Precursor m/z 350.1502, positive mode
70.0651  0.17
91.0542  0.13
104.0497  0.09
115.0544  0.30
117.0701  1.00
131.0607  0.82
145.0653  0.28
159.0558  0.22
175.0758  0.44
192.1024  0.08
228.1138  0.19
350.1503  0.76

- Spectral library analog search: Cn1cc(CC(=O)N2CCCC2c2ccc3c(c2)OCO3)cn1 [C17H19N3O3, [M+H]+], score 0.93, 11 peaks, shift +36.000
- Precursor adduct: [M+H]+
- Deduce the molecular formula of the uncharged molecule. C20H19N3O3
- Report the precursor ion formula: C20H20N3O3+
- Do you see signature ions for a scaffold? 91.0542 = benzyl/tropylium, 70.0651 = pyrrolinium (proline/pyrrolidine immonium)
- Structure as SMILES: O=C(Cc1n[nH]c2ccccc12)N1CCCC1c1ccc2c(c1)OCO2
- MS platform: Bruker timsTOF Pro 2
- Collision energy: stepped 20/40/60 eV
- Collision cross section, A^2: 180.5
